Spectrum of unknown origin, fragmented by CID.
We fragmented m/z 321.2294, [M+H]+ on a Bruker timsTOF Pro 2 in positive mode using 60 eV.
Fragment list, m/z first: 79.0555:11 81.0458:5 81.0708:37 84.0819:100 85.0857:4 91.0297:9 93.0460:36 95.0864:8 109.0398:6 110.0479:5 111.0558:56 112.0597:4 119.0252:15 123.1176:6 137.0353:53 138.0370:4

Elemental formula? C17H28N4O2. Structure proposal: CCOc1ncccc1NC(=O)NC1CC(C)(C)NC(C)(C)C1.
